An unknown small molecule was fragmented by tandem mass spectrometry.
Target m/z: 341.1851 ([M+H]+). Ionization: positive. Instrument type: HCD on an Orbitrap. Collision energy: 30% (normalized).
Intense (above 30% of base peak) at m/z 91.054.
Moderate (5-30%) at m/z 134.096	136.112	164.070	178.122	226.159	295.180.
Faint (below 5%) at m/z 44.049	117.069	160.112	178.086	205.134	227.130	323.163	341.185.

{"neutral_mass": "340.1787", "precursor_ion": "C20H25N2O3+", "fragments": "178.122 C11H16NO+; 136.112 C9H14N+; 91.054 C7H7+", "diagnostic_ions": "91.054 = benzyl/tropylium", "formula": "C20H24N2O3", "rdbe": "10", "groups": "carboxylic acid; amide; secondary amine; benzene ring", "name": "2-(benzylamino)-4-((2-ethyl-6-methylphenyl)amino)-4-oxobutanoic acid", "smiles": "CCc1cccc(C)c1NC(=O)CC(NCc1ccccc1)C(=O)O"}
